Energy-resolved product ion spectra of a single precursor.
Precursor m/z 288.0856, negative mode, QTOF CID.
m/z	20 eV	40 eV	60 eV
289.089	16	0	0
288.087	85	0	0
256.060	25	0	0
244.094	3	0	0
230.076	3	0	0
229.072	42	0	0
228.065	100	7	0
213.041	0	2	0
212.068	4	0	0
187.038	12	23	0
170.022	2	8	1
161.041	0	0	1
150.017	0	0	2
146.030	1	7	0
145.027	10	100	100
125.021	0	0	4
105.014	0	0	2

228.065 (C11H9F3NO-) dominates at low energy and 145.027 (C7H4F3-) at high energy.
ADDUCT: [M-H]-
FRAGMENTS: 256.060 C12H9F3NO2-; 228.065 C11H9F3NO-; 145.027 C7H4F3-
FORMULA: C13H14F3NO3
SMILES: COC(=O)C(C)(C)NC(=O)c1ccc(C(F)(F)F)cc1
